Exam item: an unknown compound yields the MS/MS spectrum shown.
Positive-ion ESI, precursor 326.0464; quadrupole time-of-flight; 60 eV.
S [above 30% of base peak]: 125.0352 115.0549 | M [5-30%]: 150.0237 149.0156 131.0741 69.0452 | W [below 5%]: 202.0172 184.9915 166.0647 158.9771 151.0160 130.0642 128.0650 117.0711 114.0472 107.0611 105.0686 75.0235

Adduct [M+H]+ -> M = 326.0464 - 1.0073 = 325.0391 Da
Within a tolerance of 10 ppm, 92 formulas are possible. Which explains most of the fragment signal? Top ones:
C14H13Cl2N3O2 +2.0 ppm, 97%
C11H12N5O3PS -2.2 ppm, 98%
C13H13ClN3O3P +2.5 ppm, 98%
Result: C14H13Cl2N3O2 (+2.0 ppm, RDBE 9). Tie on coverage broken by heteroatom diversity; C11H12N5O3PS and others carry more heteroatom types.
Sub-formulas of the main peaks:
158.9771 C7H5Cl2+, loss of C7H9N3O2
150.0237 C9H7Cl+, loss of C5H7ClN3O2
149.0156 C9H6Cl+, loss of C5H8ClN3O2
131.0741 C9H9N+, loss of C5H5Cl2N2O2
125.0352 C5H5N2O2+, loss of C9H9Cl2N
115.0549 C9H7+, loss of C5H7Cl2N3O2
69.0452 C3H5N2+, loss of C11H9Cl2NO2
Solution: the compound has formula C14H13Cl2N3O2 and SMILES Cc1[nH]c(=O)[nH]c1C(=O)NC1(c2c(Cl)cccc2Cl)CC1.
